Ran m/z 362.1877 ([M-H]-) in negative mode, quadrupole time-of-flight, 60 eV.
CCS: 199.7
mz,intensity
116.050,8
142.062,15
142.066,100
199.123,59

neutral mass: 363.1947
formula: C22H25N3O2
precursor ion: C22H24N3O2-
fragments: 199.123 C13H15N2-; 142.066 C10H8N-; 116.050 C8H6N-
rdbe: 12
groups: amide; benzene ring; pyridine; indole; piperidine
smiles: CCOc1nc(C)ccc1C(=O)N1CCC(c2c[nH]c3ccccc23)CC1
